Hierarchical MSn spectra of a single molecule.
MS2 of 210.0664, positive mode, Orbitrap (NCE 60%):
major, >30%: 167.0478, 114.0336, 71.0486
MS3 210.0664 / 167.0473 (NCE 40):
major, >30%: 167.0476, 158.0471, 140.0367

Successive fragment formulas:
C12H8N3O+, minus C2H3O gives C10H5N3+
ADDUCT: [M+H-H2O]+
FORMULA: C12H9N3O2
SMILES: Cc1cc(C(=O)O)nn1-c1cccc(C#N)c1
